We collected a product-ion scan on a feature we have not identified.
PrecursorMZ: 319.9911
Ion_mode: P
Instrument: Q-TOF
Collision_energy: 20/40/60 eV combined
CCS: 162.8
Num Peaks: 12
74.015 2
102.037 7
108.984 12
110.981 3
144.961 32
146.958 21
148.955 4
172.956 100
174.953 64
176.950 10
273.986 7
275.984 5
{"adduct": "[M+H]+", "neutral_mass": "318.9837", "fragments": "273.986 C11H10Cl2NOS+; 172.956 C7H3Cl2O+; 144.961 C6H3Cl2+; 108.984 C6H2Cl+; 102.037 C4H8NS+", "neutral_losses": "CH2O2 (formic acid (or H2O + CO)) to 273.986", "formula": "C12H11Cl2NO3S", "groups": "carboxylic acid, amide, thioether, benzene ring, aryl chloride", "smiles": "O=C(NC1(C(=O)O)CCSC1)c1ccc(Cl)cc1Cl"}
